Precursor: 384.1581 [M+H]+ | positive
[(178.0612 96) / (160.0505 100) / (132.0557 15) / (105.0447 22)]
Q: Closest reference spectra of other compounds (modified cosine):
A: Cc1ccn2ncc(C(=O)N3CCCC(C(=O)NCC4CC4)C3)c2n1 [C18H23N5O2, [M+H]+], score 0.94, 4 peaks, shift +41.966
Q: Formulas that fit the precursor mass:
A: C20H22ClN5O (-1.2 ppm), C10H25N9O3S2 (-3.5 ppm), C13H18F5N7O (+4.0 ppm), C9H25Cl2F2N9O (-4.9 ppm); 48 CHNOPSFCl formulas within 5 ppm
Q: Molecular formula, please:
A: C20H22ClN5O
Q: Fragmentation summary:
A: 160.0505 C8H6N3O+; 132.0557 C7H6N3+; 105.0447 C6H5N2+
Q: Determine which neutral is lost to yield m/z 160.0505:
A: C12H17ClN2
Q: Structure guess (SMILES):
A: C(NC(=O)c1c(C)nn2cccnc12)C1CCN(c2cc(Cl)ccc2C)C1
Q: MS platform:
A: Orbitrap ID-X
Q: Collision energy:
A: NCE 60
